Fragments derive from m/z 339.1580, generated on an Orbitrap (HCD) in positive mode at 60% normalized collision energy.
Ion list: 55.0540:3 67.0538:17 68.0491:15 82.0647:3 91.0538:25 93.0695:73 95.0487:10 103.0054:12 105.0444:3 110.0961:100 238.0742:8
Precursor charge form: [M+H]+
Write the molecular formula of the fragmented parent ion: C16H24ClN4O2+
Which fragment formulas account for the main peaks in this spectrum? 110.0961 C7H12N+; 93.0695 C7H9+; 91.0538 C7H7+
Elemental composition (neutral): C16H23ClN4O2
Name: 3-(4-chloro-1H-pyrazol-1-yl)-N-(oxan-4-yl)-8-azabicyclo[3.2.1]octane-8-carboxamide
Candidate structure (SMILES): O=C(NC1CCOCC1)N1C2CCC1CC(n1cc(Cl)cn1)C2
